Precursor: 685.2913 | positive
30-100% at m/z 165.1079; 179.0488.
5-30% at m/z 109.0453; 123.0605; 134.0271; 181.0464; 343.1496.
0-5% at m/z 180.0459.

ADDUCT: [2M+H]+
NEUTRAL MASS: 342.1413
FORMULA: C16H23FN2O3S
FRAGMENTS: 179.0488 C5H11N2O3S+; 165.1079 C11H14F+; 134.0271 C4H8NO2S+; 109.0453 C7H6F+
RDBE: 6
SMILES: c1cc(C(NC(=O)CN2CCCS2(=O)=O)C(C)(C)C)ccc1F
NAME: 2-(1,1-dioxo-1lambda6,2-thiazolidin-2-yl)-N-[1-(4-fluorophenyl)-2,2-dimethylpropyl]acetamide
INSTRUMENT: Bruker timsTOF Pro 2
COLLISION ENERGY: 40 eV
CCS: 244.2
